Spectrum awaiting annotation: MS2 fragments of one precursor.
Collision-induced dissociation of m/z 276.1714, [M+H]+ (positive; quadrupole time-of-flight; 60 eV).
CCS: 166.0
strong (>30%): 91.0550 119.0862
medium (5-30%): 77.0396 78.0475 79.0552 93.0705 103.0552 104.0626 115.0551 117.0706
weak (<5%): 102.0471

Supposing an [M+H]+ ion, M works out to 276.1714 - 1.0073 = 275.1641 Da.
Against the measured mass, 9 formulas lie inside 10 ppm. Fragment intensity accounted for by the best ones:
C8H21N9S +0.2 ppm, 40%
C12H22FN3O3 -1.4 ppm, 13%
C15H21N3O2 +2.7 ppm, 91%
C13H26NO3P -3.3 ppm, 13%
C8H18FN9O +8.3 ppm, 83%
In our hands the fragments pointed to C15H21N3O2: +2.7 ppm, RDBE 7.
Subformula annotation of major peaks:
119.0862 C9H11+, loss of C6H11N3O2
117.0706 C9H9+, loss of C6H13N3O2
115.0551 C9H7+, loss of C6H15N3O2
104.0626 C8H8+, loss of C7H14N3O2
103.0552 C8H7+, loss of C7H15N3O2
93.0705 C7H9+, loss of C8H13N3O2
91.0550 C7H7+, loss of C8H15N3O2; benzyl/tropylium
77.0396 C6H5+, loss of C9H17N3O2; phenyl
Structural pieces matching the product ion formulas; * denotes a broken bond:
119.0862 *Cc1ccc(C)cc1C
117.0706 *Cc1ccc(C)cc1C
104.0626 *c1ccc(C)cc1C
103.0552 *c1ccc(C)cc1C
The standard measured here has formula C15H21N3O2 and structure Cc1ccc(CN2CC(C(N)=O)C(C(N)=O)C2)c(C)c1.
